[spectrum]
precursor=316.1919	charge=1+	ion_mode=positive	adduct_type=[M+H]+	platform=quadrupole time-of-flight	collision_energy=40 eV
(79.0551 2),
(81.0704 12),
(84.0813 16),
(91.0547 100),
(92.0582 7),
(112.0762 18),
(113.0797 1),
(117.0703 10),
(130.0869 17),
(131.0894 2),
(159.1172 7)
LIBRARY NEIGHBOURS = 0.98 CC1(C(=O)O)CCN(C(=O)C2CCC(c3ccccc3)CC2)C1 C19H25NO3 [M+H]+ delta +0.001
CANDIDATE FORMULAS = C16H26FNO4 (+0.1 ppm), C11H27ClFN5O2 (+2.8 ppm), C19H25NO3 (+3.7 ppm); 18 CHNOPSFCl formulas within 10 ppm
FORMULA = C19H25NO3
FRAGMENTS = 130.0869 C6H12NO2+; 112.0762 C6H10NO+; 91.0547 C7H7+
SMILES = O=C(O)C1CCCN(C(=O)C2CCC(c3ccccc3)CC2)C1
